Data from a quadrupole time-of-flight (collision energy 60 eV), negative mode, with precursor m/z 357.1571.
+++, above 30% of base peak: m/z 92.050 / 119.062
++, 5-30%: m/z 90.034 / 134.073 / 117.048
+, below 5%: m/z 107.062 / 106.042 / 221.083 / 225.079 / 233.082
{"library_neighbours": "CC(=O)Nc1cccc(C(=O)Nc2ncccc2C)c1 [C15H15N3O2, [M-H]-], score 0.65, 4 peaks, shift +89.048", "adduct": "[M-H]-", "neutral_mass": "358.1641", "formula": "C18H22N4O4", "fragments": "134.073 C7H8N3-; 119.062 C7H7N2-; 117.048 C7H5N2-; 92.050 C6H6N-; 90.034 C6H4N-", "smiles": "COCCn1cc2c(n1)C(NC(=O)c1ccc(C(=O)O)c(C)n1)CCC2"}
